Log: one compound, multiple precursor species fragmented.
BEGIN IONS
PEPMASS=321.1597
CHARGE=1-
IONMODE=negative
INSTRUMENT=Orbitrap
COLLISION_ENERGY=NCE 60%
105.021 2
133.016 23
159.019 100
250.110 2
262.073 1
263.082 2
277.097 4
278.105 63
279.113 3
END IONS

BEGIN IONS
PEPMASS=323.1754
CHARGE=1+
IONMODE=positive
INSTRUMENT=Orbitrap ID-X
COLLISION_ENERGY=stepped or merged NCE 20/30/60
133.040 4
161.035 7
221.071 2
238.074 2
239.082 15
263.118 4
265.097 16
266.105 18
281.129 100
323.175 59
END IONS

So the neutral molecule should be 322.1670 from 321.1597 as [M-H]-; 322.1681 from 323.1754 as [M+H]+.
FORMULA	C20H22N2O2
FRAGMENTS	from the [M-H]- precursor, 279.113 C17H15N2O2-; 278.105 C17H14N2O2-; 277.097 C17H13N2O2-; 159.019 C8H3N2O2-
SMILES	CC(C)c1ccc(-c2nc(=O)n(C(C)C)c3ccc(O)cc23)cc1
